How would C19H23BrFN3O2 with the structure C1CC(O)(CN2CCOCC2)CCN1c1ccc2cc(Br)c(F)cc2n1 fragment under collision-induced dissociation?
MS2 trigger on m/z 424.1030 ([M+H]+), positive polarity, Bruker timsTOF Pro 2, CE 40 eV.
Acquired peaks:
INTENSE (>30%) | 319.0247 321.0373
MODERATE (5-30%) | 152.1080 154.1234 240.9778 252.9782 266.9936 309.0046 337.0355
FAINT (<5%) | 122.0966 223.9509 239.9704 290.9930 406.0925 424.1027
CCS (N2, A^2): 196.7
